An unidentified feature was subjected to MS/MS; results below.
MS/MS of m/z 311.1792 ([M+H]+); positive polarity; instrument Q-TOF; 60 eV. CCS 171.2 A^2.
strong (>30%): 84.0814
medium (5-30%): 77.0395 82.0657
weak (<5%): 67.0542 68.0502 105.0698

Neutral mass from [M+H]+: 311.1792 - 1.0073 = 310.1719 Da.
Of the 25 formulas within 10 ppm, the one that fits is C16H26N2O2S (+1.4 ppm, RDBE 5).
Peak-by-peak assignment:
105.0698 C8H9+, loss of C8H18N2O2S
84.0814 C5H10N+, loss of C11H17NO2S; tetrahydropyridinium (piperidine type)
82.0657 C5H8N+, loss of C11H19NO2S
77.0395 C6H5+, loss of C10H22N2O2S; phenyl
Identified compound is 2-ethyl-N-(piperidin-4-yl)-N-propylbenzene-1-sulfonamide; C16H26N2O2S; CCCN(C1CCNCC1)S(=O)(=O)c1ccccc1CC
